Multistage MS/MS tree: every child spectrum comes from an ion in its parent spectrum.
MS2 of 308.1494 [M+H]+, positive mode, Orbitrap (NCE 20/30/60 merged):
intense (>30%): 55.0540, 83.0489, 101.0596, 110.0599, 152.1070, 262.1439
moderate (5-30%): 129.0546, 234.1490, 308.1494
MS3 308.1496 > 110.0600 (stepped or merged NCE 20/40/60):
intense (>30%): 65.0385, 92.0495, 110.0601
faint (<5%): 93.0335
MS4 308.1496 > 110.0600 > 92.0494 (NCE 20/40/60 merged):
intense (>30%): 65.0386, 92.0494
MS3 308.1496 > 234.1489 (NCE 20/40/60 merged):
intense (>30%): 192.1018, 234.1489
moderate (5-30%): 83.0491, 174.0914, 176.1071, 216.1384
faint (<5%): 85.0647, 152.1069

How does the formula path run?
C16H22NO5+ -(C10H14O4)-> C6H8NO+ -(H2O)-> C6H6N+
C16H22NO5+ -(C2H2O3)-> C14H20NO2+
Best-fit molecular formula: C16H21NO5. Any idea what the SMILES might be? CCCOc1ccccc1NC(=O)C1CC(C)C(C(=O)O)O1.
